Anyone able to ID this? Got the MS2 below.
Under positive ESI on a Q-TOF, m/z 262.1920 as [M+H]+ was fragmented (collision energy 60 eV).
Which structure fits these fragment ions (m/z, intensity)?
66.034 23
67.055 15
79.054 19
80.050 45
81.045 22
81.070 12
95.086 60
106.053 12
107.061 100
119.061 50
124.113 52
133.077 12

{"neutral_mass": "261.1841", "precursor_ion": "C15H24N3O+", "fragments": "124.113 C8H14N+, 119.061 C7H7N2+, 107.061 C6H7N2+, 95.086 C7H11+, 80.050 C5H6N+, 79.054 C6H7+, 67.055 C5H7+, 66.034 C4H4N+", "formula": "C15H23N3O", "rdbe": "6", "groups": "methoxy, aniline nitrogen, pyrrolidine, pyrimidine", "smiles": "COCc1nc(C)cc(N2CC3CCCCC3C2)n1"}
